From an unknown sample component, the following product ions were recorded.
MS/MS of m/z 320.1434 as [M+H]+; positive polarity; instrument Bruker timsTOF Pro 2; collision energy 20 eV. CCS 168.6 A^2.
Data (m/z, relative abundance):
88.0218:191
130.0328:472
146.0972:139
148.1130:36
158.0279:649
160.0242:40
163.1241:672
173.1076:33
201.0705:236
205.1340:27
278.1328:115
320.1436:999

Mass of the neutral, [M+H]+ basis: 320.1434 - 1.0073 = 319.1361 Da
Of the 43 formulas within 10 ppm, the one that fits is C16H21N3O2S (+2.1 ppm, RDBE 8).
Fragment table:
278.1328 C14H20N3OS+, loss of ketene (C2H2O)
163.1241 C10H15N2+, loss of C6H7NO2S
160.0242 C9H6NS+, loss of C7H16N2O2
158.0279 C6H8NO2S+, loss of C10H14N2
146.0972 C10H12N+, loss of C6H10N2O2S
130.0328 C5H8NOS+, loss of C11H14N2O
88.0218 C3H6NS+, loss of C13H16N2O2
Product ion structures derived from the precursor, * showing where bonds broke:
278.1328 *N1CSCC1C(=O)N1CCN(C)c2ccccc2C1
163.1241 *N1CCN(C)c2ccccc2C1
158.0279 *C(=O)C1CSCN1C(C)=O
146.0972 *CCN(C)c1ccccc1C*
Identified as CC(=O)N1CSCC1C(=O)N1CCN(C)c2ccccc2C1 (molecular formula C16H21N3O2S).
The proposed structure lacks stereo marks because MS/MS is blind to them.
